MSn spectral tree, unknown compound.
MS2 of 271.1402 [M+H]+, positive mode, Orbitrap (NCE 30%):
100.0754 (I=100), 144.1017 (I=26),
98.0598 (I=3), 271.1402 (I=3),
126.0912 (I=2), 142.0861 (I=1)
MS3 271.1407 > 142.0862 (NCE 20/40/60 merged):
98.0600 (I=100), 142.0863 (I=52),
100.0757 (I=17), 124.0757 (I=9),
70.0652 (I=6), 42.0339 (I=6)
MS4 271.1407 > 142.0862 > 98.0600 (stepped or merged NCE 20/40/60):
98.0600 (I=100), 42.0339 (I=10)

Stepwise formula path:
C11H19N4O4+ -(C4H7N3O2)-> C7H12NO2+ -(C2H4O)-> C5H8NO+
Assigned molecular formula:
C11H18N4O4
What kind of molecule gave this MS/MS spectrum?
Imidazoles
Report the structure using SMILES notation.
Cc1ncc([N+](=O)[O-])n1CC(O)CN1CCOCC1
Name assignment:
Morinidazole (R enantiomer)
